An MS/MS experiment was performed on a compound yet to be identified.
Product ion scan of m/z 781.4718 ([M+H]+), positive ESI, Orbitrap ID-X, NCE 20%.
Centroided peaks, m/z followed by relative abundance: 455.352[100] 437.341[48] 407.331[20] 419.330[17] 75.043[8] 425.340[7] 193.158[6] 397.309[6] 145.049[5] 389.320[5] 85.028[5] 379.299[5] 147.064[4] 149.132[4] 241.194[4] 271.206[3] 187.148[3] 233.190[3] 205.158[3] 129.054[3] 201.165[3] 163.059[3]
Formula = C42H68O13
Smiles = CC1OC(OC2CCC3(C)C(CCC4(C)C3C=CC3=C5CC(C)(C)CCC5(CO)C(O)CC34C)C2(C)CO)C(O)C(OC2OC(CO)C(O)C(O)C2O)C1O
Name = saikosaponin B
Main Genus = Bupleurum
